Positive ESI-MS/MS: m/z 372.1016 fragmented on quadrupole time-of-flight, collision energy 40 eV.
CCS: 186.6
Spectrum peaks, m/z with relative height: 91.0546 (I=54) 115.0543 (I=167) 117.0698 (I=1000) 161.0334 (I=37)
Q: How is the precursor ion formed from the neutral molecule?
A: [M+H]+
Q: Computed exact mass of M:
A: 371.0940
Q: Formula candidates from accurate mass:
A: C18H17N3O4S (+0.9 ppm), C10H21F3NO8P (-3.7 ppm), C7H18Cl2F3N9O (-5.5 ppm), C16H16F3N3O2S (+7.5 ppm); 122 CHNOPSFCl formulas within 10 ppm
Q: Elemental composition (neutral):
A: C18H17N3O4S
Q: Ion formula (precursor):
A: C18H18N3O4S+
Q: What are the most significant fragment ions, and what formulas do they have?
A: 117.0698 C9H9+, 115.0543 C9H7+, 91.0546 C7H7+
Q: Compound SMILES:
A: C1c2ccccc2CC1N(C)S(=O)(=O)c1ccc2[nH]c(=O)[nH]c(=O)c2c1
Q: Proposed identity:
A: N-(2,3-dihydro-1H-inden-2-yl)-N-methyl-2,4-dioxo-1,2,3,4-tetrahydroquinazoline-6-sulfonamide
